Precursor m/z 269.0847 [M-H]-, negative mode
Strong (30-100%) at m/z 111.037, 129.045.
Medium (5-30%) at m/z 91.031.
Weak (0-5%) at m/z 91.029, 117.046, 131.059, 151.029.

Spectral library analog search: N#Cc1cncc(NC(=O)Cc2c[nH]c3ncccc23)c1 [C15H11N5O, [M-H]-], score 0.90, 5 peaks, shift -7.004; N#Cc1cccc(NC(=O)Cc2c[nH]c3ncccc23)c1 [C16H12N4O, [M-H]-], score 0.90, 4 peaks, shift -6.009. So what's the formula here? C14H11FN4O. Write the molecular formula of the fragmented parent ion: C14H10FN4O-. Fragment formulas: 129.045 C8H5N2-, 117.046 C7H5N2-, 111.037 C5H4FN2-, 91.029 C5H3N2-. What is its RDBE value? 11. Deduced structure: O=C(Cc1c[nH]c2ncccc12)Nc1cncc(F)c1. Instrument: Bruker timsTOF Pro 2. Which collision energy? 60 eV. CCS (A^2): 161.6.
